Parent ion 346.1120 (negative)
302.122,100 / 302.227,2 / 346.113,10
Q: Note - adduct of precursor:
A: [M-H]-
Q: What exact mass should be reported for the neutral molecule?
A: 347.1191
Q: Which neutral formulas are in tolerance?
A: C16H15F2N5O2 (-0.3 ppm), C18H21NO4S (+0.4 ppm), C11H27ClN3O3PS (-1.9 ppm), C11H16ClF2N9 (+2.2 ppm); 69 CHNOPSFCl formulas within 10 ppm
Q: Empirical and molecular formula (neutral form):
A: C18H21NO4S
Q: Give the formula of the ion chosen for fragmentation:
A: C18H20NO4S-
Q: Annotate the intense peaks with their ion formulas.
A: 302.122 C17H20NO2S-
Q: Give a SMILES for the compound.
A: CC(C)(C)c1ccccc1S(=O)(=O)Nc1cccc(CC(=O)O)c1
Q: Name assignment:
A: 2-[3-(2-tert-butylbenzenesulfonamido)phenyl]acetic acid
Q: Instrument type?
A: Bruker timsTOF Pro 2
Q: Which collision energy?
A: 20 eV
Q: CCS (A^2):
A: 179.8
